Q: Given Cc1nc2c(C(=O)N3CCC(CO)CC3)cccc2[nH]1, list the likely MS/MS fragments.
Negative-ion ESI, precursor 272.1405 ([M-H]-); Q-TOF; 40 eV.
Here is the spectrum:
# low (0-5%)
240.1157, 185.0723, 173.0722
# mid (5-30%)
270.1281, 254.1290, 226.0950, 214.1325, 200.0837, 116.0366
# high (30-100%)
272.1405, 242.1291, 174.0681, 131.0617, 130.0529
